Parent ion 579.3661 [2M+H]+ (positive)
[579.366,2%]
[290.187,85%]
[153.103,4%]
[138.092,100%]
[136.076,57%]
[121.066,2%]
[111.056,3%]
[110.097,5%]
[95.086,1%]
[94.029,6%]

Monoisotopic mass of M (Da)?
289.1790
Give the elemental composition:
C16H23N3O2
Give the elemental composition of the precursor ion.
C32H47N6O4+
Functional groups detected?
amide; lactam
What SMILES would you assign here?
CC(C)n1cccc1C(=O)NC12CCCCC1NC(=O)C2
MS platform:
Bruker timsTOF Pro 2
Collision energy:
stepped 20/40/60 eV
CCS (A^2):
233.3
